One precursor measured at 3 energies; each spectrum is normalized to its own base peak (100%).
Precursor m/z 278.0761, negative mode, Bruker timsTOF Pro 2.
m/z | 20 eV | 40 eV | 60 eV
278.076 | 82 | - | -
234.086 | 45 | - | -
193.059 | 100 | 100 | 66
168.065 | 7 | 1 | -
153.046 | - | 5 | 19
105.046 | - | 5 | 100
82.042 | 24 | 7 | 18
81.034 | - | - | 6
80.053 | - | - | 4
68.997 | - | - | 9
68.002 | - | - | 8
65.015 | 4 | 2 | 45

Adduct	[M-H]-
Fragments	234.086 C9H11F3N3O-
Formula	C10H12F3N3O3
Smiles	CC(C)(CC(=O)Nc1cc(C(=O)O)[nH]n1)C(F)(F)F
